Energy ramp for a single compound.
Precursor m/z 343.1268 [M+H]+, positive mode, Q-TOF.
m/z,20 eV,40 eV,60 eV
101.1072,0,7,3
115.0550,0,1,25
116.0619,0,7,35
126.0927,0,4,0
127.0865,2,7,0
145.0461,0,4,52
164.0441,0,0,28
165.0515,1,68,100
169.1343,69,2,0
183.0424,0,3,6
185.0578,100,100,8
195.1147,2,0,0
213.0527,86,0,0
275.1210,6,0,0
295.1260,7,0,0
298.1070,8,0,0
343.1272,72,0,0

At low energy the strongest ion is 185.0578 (C10H8F3+), but at high energy 165.0515 (C10H7F2+) outgrows it.
Fragments: 213.0527 C11H8F3O+, 185.0578 C10H8F3+, 165.0515 C10H7F2+, 116.0619 C9H8+
Formula: C16H17F3N2O3
Smiles: C1(C(=O)N2CCOC(C(N)=O)C2)(c2cccc(C(F)(F)F)c2)CC1
